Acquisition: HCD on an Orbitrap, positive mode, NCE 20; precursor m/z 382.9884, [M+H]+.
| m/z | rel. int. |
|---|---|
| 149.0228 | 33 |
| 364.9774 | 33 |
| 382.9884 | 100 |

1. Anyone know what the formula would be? C14H11IN2O3
2. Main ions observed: 364.9774 C14H10IN2O2+; 149.0228 C8H5O3+
3. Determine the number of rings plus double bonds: 10
4. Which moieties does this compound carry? amide; benzene ring; pyridine
5. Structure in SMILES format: Cc1nc(NC(=O)c2ccc3c(c2)OCO3)ccc1I
